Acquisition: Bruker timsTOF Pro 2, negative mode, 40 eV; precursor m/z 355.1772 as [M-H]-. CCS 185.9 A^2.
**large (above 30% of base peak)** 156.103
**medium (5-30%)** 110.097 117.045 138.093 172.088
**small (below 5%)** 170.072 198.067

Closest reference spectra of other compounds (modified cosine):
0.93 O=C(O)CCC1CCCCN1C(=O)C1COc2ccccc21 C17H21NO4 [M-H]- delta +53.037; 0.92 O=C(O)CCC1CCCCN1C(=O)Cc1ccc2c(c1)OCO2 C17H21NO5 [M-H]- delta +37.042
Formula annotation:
C19H24N4O3
Fragment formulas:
156.103 C8H14NO2-; 138.093 C8H12NO-; 110.097 C7H12N-
2D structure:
O=C(O)CCC1CCCCN1C(=O)CCc1nncn1-c1ccccc1
